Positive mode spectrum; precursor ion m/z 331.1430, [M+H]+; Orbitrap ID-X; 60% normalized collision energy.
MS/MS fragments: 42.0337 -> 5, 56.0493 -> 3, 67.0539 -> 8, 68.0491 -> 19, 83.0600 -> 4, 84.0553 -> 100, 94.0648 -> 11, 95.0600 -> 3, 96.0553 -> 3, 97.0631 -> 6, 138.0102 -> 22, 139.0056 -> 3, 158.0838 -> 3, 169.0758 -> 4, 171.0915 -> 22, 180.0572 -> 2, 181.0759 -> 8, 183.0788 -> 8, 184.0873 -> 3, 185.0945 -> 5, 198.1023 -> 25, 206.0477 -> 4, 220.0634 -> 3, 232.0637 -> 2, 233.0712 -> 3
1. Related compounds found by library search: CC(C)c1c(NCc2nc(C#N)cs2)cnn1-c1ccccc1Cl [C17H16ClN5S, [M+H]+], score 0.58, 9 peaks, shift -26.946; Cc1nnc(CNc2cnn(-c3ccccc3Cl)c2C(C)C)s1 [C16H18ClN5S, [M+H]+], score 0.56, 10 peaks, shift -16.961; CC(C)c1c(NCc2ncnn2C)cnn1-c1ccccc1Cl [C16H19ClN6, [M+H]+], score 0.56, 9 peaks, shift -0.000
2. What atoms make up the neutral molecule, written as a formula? C16H19ClN6
3. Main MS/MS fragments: 198.1023 C12H12N3+; 185.0945 C11H11N3+; 183.0788 C11H9N3+; 181.0759 C12H9N2+; 171.0915 C11H11N2+; 97.0631 C4H7N3+; 94.0648 C6H8N+; 84.0553 C3H6N3+
4. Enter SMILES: CC(C)c1c(NCc2cnnn2C)cnn1-c1ccccc1Cl
